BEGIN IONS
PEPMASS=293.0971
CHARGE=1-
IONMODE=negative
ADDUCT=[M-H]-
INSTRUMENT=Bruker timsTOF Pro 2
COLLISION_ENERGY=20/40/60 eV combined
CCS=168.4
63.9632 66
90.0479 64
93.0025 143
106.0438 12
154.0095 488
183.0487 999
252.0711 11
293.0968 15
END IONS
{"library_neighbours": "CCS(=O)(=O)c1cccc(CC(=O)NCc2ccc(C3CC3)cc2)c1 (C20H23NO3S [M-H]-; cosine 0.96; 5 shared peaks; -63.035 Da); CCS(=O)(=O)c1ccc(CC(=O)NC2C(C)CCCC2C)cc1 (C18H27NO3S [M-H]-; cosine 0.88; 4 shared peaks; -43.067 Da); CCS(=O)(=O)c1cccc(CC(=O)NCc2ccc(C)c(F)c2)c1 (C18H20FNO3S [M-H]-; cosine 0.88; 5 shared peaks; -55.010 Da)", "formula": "C14H18N2O3S", "precursor_ion": "C14H17N2O3S-", "fragments": "183.0487 C9H11O2S-; 154.0095 C7H6O2S-; 93.0025 C2H5O2S-", "smiles": "CCS(=O)(=O)c1cccc(CC(=O)NC(C)CC#N)c1", "name": "N-(1-cyanopropan-2-yl)-2-[3-(ethanesulfonyl)phenyl]acetamide"}
